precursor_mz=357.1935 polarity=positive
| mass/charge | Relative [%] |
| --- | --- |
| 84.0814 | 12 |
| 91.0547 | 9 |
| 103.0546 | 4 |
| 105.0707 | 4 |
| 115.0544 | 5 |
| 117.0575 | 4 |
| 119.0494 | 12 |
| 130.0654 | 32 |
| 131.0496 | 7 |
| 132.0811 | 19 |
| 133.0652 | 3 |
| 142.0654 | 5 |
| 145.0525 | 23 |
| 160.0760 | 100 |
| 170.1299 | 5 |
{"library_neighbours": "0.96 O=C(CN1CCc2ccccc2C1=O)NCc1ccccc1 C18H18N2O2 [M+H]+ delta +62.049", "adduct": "[M+H]+", "candidate_formulas": "C12H24N10OS (+2.0 ppm), C10H26FN8O3P (+3.6 ppm), C18H32Cl2F2 (+3.7 ppm), C19H24N4O3 (+3.9 ppm), C17H26F2N4S (+4.5 ppm); 48 CHNOPSFCl formulas within 10 ppm", "formula": "C19H24N4O3", "fragments": "160.0760 C10H10NO+, 132.0811 C9H10N+, 130.0654 C9H8N+, 119.0494 C8H7O+, 84.0814 C5H10N+", "diagnostic_ions": "91.0547 = benzyl/tropylium, 84.0814 = tetrahydropyridinium (piperidine type)", "smiles": "O=C(CN1CCc2ccccc2C1=O)N1CCCC(N2CCNC2=O)C1", "name": "2-{2-oxo-2-[3-(2-oxoimidazolidin-1-yl)piperidin-1-yl]ethyl}-1,2,3,4-tetrahydroisoquinolin-1-one", "instrument": "Bruker timsTOF Pro 2", "collision_energy": "60 eV", "ccs": "180.6"}
